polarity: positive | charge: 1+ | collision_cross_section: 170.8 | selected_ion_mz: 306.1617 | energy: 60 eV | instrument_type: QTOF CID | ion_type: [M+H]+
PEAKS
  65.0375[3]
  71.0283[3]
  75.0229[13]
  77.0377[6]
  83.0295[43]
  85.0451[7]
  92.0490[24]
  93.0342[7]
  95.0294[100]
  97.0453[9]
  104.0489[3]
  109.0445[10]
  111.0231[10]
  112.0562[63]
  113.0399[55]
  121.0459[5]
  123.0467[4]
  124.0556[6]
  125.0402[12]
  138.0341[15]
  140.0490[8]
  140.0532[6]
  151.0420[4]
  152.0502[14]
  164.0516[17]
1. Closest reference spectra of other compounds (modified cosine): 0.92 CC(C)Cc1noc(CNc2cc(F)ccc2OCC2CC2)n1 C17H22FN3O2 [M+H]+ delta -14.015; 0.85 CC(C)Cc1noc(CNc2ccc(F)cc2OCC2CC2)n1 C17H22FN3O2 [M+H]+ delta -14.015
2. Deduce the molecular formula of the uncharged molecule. C16H20FN3O2
3. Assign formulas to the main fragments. 113.0399 C6H6FO+; 112.0562 C6H7FN+; 95.0294 C6H4F+; 92.0490 C6H6N+; 83.0295 C5H4F+
4. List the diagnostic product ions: 109.0445 = fluorobenzyl
5. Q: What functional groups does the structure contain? aniline nitrogen; benzene ring; aryl fluoride
6. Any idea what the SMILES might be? CCCc1noc(CNc2cc(F)ccc2OCC2CC2)n1
